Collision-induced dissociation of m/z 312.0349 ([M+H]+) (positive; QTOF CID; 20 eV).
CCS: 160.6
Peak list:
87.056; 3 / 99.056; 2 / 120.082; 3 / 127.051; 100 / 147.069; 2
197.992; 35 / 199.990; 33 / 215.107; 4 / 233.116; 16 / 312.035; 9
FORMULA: C12H14BrN3O2
GROUPS: amide, imide, aniline nitrogen, urea, benzene ring, aryl bromide
SMILES: Cc1ccc(NCC(=O)N2CCNC2=O)c(Br)c1
